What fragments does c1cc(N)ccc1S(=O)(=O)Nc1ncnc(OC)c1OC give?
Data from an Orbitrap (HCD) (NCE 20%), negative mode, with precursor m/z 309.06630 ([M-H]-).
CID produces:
strong (>30%): 294.04193 [C11H10N4O4S-] 309.06540 [C12H13N4O4S-]
medium (5-30%): 215.05667 230.07995
weak (<5%): 224.99541 279.01840 [C10H7N4O4S-]
